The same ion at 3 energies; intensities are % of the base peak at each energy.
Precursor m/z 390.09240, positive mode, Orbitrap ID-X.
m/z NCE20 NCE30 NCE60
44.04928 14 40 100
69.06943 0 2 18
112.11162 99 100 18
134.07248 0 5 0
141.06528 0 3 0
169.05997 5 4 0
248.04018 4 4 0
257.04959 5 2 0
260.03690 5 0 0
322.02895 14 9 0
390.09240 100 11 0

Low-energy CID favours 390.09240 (C16H25INO2+), whereas high-energy CID favours 44.04928 (C2H6N+).
{"adduct": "[M+H]+", "fragments": "322.02895 C11H17INO2+, 112.11162 C7H14N+, 69.06943 C5H9+, 44.04928 C2H6N+", "formula": "C16H24INO2", "smiles": "Cc1ccc(OCCOCCNC2CCCC2)c(I)c1", "name": "N-cyclopentyl-N-{2-[2-(2-iodo-4-methylphenoxy)ethoxy]ethyl}amine"}
